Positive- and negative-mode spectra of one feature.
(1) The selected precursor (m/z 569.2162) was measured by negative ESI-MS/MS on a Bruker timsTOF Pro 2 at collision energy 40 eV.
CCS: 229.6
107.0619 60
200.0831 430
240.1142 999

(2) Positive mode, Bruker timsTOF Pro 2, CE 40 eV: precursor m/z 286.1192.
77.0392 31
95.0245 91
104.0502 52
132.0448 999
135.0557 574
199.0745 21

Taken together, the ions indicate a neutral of 285.1117 from 569.2162 as [2M-H]-; 285.1119 from 286.1192 as [M+H]+.
{"formula": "C15H15N3O3", "fragments": "from the [M+H]+ precursor, 135.0557 C7H7N2O+, 132.0448 C8H6NO+, 104.0502 C7H6N+, 95.0245 C4H3N2O+, 77.0392 C6H5+", "smiles": "O=C(O)Cc1cccc(NC(=O)c2cnn(C3CC3)c2)c1", "name": "2-[3-(1-cyclopropyl-1H-pyrazole-4-amido)phenyl]acetic acid"}
